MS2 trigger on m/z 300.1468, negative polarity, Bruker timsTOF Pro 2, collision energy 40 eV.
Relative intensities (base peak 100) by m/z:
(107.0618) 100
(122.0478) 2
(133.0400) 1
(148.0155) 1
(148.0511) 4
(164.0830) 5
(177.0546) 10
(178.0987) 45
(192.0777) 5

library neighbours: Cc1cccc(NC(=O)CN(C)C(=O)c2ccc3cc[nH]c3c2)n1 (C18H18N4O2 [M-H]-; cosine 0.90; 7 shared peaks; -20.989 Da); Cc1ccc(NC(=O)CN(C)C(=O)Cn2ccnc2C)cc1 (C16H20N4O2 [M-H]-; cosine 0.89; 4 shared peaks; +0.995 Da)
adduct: [M-H]-
formula: C15H19N5O2
name: 2-[1-(5-ethyl-1H-pyrazol-4-yl)-N-methylformamido]-N-(4-methylpyridin-2-yl)acetamide
smiles: CCc1[nH]ncc1C(=O)N(C)CC(=O)Nc1cc(C)ccn1
